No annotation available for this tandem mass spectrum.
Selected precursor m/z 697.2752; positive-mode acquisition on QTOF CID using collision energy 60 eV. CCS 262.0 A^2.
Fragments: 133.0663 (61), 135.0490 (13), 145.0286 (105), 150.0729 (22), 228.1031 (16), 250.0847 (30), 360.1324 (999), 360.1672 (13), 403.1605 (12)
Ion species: [2M+Na]+. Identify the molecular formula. C19H19N3O3. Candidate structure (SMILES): O=C(NC1(c2noc(C3CC3)n2)CCCC1)c1coc2ccccc12.
